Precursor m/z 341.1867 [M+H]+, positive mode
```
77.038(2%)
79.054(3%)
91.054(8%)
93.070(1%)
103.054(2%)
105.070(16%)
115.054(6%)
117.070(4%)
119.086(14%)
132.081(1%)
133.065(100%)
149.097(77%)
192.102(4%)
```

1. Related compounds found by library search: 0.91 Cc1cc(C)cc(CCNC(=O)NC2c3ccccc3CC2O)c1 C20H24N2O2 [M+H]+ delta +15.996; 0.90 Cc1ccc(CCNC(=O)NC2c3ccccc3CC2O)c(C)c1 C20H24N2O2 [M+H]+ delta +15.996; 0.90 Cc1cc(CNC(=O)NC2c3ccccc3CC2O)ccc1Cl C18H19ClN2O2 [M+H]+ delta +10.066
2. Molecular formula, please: C20H24N2O3
3. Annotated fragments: 149.097 C10H13O+, 133.065 C9H9O+, 105.070 C8H9+
4. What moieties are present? alcohol; methoxy; urea; benzene ring
5. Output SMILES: COc1ccc(C)cc1CCNC(=O)NC1c2ccccc2CC1O
6. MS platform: Bruker timsTOF Pro 2
7. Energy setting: 40 eV
8. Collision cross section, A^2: 176.8
